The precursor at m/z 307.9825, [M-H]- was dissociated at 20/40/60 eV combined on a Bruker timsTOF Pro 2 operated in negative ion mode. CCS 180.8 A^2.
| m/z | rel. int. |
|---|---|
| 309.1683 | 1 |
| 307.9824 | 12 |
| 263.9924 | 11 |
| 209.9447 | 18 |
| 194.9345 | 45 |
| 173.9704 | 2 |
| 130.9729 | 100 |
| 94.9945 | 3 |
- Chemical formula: C10H12ClNO4S2
- Top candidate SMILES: Clc1sc(S(=O)(=O)NC2CC(C(=O)O)C2)cc1C
